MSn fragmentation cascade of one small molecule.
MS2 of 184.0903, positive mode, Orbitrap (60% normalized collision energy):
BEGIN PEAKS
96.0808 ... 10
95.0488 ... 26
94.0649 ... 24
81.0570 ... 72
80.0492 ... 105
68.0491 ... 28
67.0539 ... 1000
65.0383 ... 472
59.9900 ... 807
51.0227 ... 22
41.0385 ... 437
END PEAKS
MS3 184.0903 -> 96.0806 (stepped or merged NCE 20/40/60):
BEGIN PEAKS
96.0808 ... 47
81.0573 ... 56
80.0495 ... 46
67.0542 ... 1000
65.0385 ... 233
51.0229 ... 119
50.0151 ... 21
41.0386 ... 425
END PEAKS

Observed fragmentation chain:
C8H14N3S+ -(C2H4N2S)-> C6H10N+
{"adduct": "[M+H]+", "formula": "C8H13N3S", "smiles": "C1NC(=S)NCN1C(C)(C)C#C"}
